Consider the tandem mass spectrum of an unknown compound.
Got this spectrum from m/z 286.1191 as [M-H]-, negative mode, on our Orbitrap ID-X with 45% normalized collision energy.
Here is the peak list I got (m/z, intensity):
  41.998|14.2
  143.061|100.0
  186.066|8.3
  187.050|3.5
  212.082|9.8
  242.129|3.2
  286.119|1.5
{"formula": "C15H17N3O3", "groups": "carboxylic acid; amide; benzene ring; pyrazole", "smiles": "O=C(O)CCCCNC(=O)c1ccc(-c2ccn[nH]2)cc1"}
